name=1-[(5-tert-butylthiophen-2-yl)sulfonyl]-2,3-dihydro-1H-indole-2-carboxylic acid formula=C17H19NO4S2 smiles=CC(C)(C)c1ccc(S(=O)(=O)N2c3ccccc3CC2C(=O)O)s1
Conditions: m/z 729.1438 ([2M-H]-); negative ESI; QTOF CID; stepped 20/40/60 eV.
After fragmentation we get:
S > 30 %: [139.058; 203.020; 364.067]
Ion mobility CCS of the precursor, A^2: 249.8
